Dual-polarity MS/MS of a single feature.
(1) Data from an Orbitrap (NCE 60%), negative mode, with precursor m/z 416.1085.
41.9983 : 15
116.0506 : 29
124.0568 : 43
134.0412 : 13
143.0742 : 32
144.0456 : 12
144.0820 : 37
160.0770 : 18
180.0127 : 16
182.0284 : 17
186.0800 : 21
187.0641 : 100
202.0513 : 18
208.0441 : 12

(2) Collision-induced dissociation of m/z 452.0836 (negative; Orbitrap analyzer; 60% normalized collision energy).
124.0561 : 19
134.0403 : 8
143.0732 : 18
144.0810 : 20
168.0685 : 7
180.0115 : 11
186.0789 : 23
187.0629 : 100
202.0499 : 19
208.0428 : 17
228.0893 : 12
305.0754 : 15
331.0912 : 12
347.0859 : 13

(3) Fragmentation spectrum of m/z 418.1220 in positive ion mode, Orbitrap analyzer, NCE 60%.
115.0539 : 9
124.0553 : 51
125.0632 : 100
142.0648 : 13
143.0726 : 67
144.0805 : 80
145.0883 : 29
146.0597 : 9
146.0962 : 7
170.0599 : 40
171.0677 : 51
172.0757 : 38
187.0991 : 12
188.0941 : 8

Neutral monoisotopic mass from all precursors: 417.1158 from 416.1085 as [M-H]-; 417.1142 from 452.0836 as [M+Cl]-; 417.1147 from 418.1220 as [M+H]+.
Q: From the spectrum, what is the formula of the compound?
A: C20H20FN3O4S
Q: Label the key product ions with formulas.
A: from the [M+Cl]- precursor, 208.0428 C10H10NO2S-, 144.0810 C10H10N-, 143.0732 C10H9N-, 124.0561 C7H7FN-
Q: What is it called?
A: N-(4-{3-[(4-FLUORO-2-METHYLPHENYL)SULFAMOYL]-4-METHYLPHENYL}-3-METHYL-1,2-OXAZOL-5-YL)ACETAMIDE
Q: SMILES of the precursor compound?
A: CC(=O)Nc1onc(C)c1-c1ccc(C)c(S(=O)(=O)Nc2ccc(F)cc2C)c1
